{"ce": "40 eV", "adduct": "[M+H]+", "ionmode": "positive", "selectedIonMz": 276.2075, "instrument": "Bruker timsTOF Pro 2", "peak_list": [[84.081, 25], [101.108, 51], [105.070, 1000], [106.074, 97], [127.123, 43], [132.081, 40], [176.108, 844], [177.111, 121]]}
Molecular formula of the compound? C16H25N3O
Candidate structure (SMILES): c1(CC(=O)NCCN2CCN(C)CC2)ccccc1C
Molecule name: 2-(2-methylphenyl)-N-[2-(4-methylpiperazin-1-yl)ethyl]acetamide
